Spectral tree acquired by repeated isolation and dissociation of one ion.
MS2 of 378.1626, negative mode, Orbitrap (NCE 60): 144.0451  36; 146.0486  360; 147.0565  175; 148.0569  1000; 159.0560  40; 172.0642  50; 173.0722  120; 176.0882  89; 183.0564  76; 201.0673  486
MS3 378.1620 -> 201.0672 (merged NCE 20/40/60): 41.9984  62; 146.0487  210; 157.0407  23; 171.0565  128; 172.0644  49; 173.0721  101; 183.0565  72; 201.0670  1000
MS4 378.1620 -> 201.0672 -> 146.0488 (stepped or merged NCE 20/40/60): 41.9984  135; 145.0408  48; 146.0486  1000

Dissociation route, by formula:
C22H21FN3O2- -(C11H12FN)-> C11H9N2O2- -(C3H3O)-> C8H6N2O-
adduct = [M-H]-
formula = C22H22FN3O2
smiles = O=C(CCCc1ccc2[nH]c(=O)[nH]c2c1)N1CC2(CCC2)c2c(F)cccc21
